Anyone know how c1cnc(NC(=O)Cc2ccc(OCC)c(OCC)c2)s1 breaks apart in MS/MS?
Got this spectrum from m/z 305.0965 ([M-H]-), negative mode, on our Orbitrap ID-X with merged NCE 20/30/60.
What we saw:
strong (>30%): 305.0966 99.0019
medium (5-30%): 150.0682 121.0288 65.0140
weak (<5%): 205.0864 71.9910
